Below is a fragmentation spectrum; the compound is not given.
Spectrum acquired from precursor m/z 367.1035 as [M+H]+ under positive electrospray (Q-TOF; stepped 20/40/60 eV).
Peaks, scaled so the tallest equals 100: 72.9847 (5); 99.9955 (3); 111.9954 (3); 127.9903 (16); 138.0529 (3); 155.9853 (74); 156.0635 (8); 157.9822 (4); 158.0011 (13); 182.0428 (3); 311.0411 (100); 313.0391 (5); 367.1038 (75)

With [M+H]+ as the ion type, we get M = 367.1035 - 1.0073 = 366.0962.
Taking C15H18ClF3N2O3 from the 141 candidates at 10 ppm (+1.1 ppm error, RDBE 6).
Going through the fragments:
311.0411 C11H11ClF3N2O3+, loss of butene (C4H8)
156.0635 C5H9F3NO+, loss of C10H10ClNO2
155.9853 C6H3ClNO2+, loss of C9H16F3NO
138.0529 C5H7F3N+, loss of C10H12ClNO3
127.9903 C5H3ClNO+, loss of C10H16F3NO2
Identity: 1-[5-chloro-6-(2-methylpropoxy)pyridine-3-carbonyl]-3-(trifluoromethyl)pyrrolidin-3-ol, C15H18ClF3N2O3, structure CC(C)COc1ncc(C(=O)N2CCC(O)(C(F)(F)F)C2)cc1Cl.
